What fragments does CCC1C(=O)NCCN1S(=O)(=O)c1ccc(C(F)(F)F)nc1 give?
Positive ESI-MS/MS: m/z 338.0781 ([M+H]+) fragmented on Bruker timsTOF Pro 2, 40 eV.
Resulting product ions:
- 70.0668 [13.6] <C4H8N+>
- 146.0228 [100.0]
- 209.9844 [13.9] <C6H3F3NO2S+>
- 253.0270 [8.2] <C8H8F3N2O2S+>
- 310.0836 [2.1] <C11H15F3N3O2S+>
